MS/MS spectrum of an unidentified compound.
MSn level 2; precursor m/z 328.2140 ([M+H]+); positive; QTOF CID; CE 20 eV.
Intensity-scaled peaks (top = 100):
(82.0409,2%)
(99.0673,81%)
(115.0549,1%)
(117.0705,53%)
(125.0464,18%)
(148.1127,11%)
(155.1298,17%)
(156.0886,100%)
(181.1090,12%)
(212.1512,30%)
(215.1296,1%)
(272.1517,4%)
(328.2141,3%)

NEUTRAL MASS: 327.2059
FRAGMENTS: 212.1512 C9H18N5O+, 181.1090 C8H13N4O+, 156.0886 C5H10N5O+, 155.1298 C7H15N4+, 148.1127 C10H14N+, 125.0464 C4H5N4O+, 117.0705 C9H9+, 99.0673 C3H7N4+
FORMULA: C18H25N5O
RDBE: 9
GROUPS: urea, benzene ring
SMILES: CN(C(=O)NCc1ncnn1C(C)(C)C)C1CCc2ccccc21
